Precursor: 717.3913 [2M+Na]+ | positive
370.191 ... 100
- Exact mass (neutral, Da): 347.2009
- What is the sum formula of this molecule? C19H26FN3O2
- Which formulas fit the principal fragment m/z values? 370.191 C19H26FN3NaO2+
- Which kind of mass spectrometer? Bruker timsTOF Pro 2
- CE: 40 eV
- Collision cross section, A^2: 250.0
